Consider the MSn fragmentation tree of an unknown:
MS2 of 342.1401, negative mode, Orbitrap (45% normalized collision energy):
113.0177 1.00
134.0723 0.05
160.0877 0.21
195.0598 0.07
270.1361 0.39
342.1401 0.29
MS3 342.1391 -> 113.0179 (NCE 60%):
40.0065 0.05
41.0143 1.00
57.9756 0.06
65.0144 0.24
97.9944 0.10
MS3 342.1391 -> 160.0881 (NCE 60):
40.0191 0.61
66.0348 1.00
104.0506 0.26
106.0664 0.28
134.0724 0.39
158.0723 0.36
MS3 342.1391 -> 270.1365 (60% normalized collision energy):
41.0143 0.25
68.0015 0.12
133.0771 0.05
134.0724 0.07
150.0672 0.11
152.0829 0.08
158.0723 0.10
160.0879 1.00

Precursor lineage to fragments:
C17H20N5OS- -(C13H15N3O)-> C4H5N2S-
C17H20N5OS- -(C8H10N2OS)-> C9H10N3-
1. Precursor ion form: [M-H]-
2. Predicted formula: C17H21N5OS
3. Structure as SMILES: Cc1csc(NC(=O)C2CCCN(c3cc4c(nn3)CCC4)C2)n1
